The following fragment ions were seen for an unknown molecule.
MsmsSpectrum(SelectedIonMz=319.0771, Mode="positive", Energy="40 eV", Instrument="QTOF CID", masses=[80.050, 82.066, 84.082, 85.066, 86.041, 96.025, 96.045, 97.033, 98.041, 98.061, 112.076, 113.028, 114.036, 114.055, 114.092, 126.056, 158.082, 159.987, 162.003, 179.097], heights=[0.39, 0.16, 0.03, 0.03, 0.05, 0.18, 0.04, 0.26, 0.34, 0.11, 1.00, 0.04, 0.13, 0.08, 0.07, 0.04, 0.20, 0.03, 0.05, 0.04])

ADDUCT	[M+H]+
FORMULA	C12H15FN2O5S
SMILES	COCC1(C(=O)O)CCCN1S(=O)(=O)c1cncc(F)c1
NAME	1-[(5-fluoropyridin-3-yl)sulfonyl]-2-(methoxymethyl)pyrrolidine-2-carboxylic acid
